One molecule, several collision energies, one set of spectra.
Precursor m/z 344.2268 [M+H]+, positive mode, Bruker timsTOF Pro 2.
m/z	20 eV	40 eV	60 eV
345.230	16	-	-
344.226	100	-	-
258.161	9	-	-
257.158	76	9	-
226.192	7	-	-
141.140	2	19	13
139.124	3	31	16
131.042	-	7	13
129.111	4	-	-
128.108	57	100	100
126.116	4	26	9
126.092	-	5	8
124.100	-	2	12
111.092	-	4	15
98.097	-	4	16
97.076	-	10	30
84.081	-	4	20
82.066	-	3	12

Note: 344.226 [C16H28F2N5O+] is the top peak at low CE, replaced by 128.108 [C7H14NO+] once the energy is high.
Major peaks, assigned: 257.158 C12H19F2N4+, 141.140 C8H17N2+, 139.124 C8H15N2+, 131.042 C5H5F2N2+, 128.108 C7H14NO+, 126.116 C7H14N2+, 111.092 C6H11N2+, 98.097 C6H12N+. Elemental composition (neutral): C16H27F2N5O. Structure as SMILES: FC(F)n1ccnc1CN1CCN(C(C)CN2CCOCC2)CC1.
